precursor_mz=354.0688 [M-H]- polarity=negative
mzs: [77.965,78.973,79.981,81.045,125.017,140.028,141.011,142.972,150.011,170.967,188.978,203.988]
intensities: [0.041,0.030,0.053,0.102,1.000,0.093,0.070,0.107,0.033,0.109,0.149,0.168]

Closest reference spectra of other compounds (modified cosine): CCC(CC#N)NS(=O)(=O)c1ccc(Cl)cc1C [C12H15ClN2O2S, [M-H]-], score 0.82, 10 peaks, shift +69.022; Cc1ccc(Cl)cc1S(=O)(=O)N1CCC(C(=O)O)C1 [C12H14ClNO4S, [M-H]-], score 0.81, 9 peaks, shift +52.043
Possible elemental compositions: C15H18ClN3O3S (+0.9 ppm), C15H15ClFN3O4 (+7.2 ppm), C10H15F6N3O2S (-8.0 ppm), C12H14ClN7O4 (-9.9 ppm); 120 CHNOPSFCl formulas within 10 ppm
Q: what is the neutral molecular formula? C15H18ClN3O3S
Main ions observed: 188.978 C7H6ClO2S-, 170.967 C7H4ClOS-, 142.972 C6H4ClS-, 140.028 C5H6N3S-, 125.017 C7H6Cl-, 81.045 C4H5N2-, 79.981 H2NO2S-, 77.965 NO2S-
Tentative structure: Cc1cc(Cl)ccc1S(=O)(=O)NC1CCOC1c1cnn(C)c1
Which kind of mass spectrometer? Bruker timsTOF Pro 2
Collision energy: 60 eV
CCS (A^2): 176.9
